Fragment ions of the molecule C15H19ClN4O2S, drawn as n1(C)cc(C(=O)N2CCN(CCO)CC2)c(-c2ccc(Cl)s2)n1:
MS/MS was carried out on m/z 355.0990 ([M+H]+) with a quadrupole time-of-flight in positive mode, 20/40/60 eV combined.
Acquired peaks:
(113.109,0.03)(C6H13N2+) (153.022,0.02) (155.968,0.04) (183.963,0.03) (189.012,0.10)(C9H5N2OS+) (190.020,0.06) (196.995,0.06)(C8H6ClN2S+) (224.989,1.00)(C9H6ClN2OS+) (355.099,0.21)(C15H20ClN4O2S+)
